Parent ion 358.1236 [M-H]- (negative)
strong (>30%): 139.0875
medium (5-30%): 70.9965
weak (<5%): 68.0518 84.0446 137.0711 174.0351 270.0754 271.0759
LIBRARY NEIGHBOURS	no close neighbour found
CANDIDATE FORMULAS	C11H21N9OS2 (-0.5 ppm), C18H21N3O3S (+1.4 ppm), C15H20ClF2N5O (-4.4 ppm), C18H24ClF2NS (+6.3 ppm), C10H19F6N3O4 (+8.1 ppm); 80 CHNOPSFCl formulas within 10 ppm
FORMULA	C18H21N3O3S
FRAGMENTS	139.0875 C7H11N2O-
SMILES	c1c(C(=O)O)cccc1-c1nc(CN2CCNC(=O)C2C(C)C)cs1
INSTRUMENT	Bruker timsTOF Pro 2
COLLISION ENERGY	40 eV
CCS	196.2
